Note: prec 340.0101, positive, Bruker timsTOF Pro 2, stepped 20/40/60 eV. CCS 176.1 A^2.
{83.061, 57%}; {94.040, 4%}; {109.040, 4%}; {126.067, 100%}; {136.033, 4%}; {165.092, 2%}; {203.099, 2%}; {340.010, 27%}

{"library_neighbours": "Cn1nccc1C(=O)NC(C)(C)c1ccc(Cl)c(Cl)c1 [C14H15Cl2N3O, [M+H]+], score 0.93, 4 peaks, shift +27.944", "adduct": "[M+H]+", "formula": "C13H11BrFN3O2", "fragments": "94.040 C4H4N3+, 83.061 C4H7N2+", "smiles": "c1cnn(C)c1C(=O)NC1COc2cc(F)c(Br)cc21"}
